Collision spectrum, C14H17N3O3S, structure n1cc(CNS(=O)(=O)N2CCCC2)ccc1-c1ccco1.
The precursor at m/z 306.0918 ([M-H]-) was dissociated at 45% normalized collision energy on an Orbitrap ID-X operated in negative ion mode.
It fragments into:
- 30-100%: 183.0474	227.1054
- 5-30%: 226.0967	291.0667 [C13H13N3O3S-]	306.0903 [C14H16N3O3S-]
